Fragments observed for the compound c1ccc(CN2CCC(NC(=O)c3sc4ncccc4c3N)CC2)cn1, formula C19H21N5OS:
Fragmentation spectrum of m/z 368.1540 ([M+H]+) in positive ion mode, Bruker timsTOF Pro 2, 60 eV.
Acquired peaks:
**high** 92.0507 [C6H6N+], 105.0456 [C6H5N2+], 149.0176 [C7H5N2S+], 177.0123 [C8H5N2OS+]
**mid** 82.0663 [C5H8N+], 94.0664 [C6H8N+], 122.0067
**low** 78.0350 [C5H4N+], 147.0019 [C7H3N2S+], 151.0329 [C7H7N2S+], 175.1238 [C11H15N2+]
